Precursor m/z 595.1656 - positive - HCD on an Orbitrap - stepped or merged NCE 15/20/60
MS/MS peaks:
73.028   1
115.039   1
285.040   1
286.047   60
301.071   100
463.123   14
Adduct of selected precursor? [M+H]+
Monoisotopic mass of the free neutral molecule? 594.1585
What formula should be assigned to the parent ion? C27H31O15+
Peak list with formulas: 463.123 C22H23O11+; 301.071 C16H13O6+; 286.047 C15H10O6+
What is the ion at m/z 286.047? C15H10O6+
Which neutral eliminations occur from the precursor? C5H8O4 (an anhydropentose) to 463.123
Which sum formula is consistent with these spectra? C27H30O15
What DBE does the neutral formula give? 13
Class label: Phenylpropanoids and polyketides > Isoflavonoids
Biosynthetic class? Shikimates and Phenylpropanoids / Isoflavonoids
Substructures: phenol; alcohol; methoxy; glycoside; benzene ring
Best-matching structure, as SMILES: OC1C(O)C(COC2OCC(O)C(O)C2O)OC(Oc2cc3occ(-c4ccc(O)cc4)c(=O)c3c(O)c2OC)C1O
Q: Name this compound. Tectorigenin 7-O-xylosylglucoside
Organism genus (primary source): Pueraria
